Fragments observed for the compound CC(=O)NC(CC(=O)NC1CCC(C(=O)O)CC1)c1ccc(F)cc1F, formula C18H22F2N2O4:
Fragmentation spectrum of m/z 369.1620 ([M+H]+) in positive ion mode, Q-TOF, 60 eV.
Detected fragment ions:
142.0471 100
81.0706 51
139.0361 40
167.0311 28
119.0298 11
79.0549 9
115.0366 5
147.0361 5
109.0657 3
99.0236 2
CCS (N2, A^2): 188.1
